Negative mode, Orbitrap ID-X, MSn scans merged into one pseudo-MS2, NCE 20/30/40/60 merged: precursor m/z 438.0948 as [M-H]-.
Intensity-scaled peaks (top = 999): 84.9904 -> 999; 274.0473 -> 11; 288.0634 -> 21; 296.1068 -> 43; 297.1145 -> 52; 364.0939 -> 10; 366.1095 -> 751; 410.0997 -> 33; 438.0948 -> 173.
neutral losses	CO (carbon monoxide) to 410.0997
formula	C24H16F3NO4
name	Tiplaxtinin
smiles	c1cc2c(cc1-c1ccc(OC(F)(F)F)cc1)c(C(=O)C(=O)O)cn2Cc1ccccc1
